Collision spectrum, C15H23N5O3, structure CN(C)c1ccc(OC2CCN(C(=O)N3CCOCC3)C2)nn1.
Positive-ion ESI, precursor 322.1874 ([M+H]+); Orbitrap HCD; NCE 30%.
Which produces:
96.044/19 <C5H6NO+>
114.055/26 <C5H8NO2+>
140.082/5 <C6H10N3O+>
183.113/100 <C9H15N2O2+>
235.119/3 <C11H15N4O2+>
